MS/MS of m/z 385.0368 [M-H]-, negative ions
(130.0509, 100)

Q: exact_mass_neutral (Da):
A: 386.0436
Q: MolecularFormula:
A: C16H16Cl2N2O5
Q: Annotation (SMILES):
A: O=C(O)C1CN(C(=O)C2CCN(c3cc(Cl)ccc3Cl)C2=O)CCO1
Q: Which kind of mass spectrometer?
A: Bruker timsTOF Pro 2
Q: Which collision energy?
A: 40 eV
Q: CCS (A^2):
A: 190.7
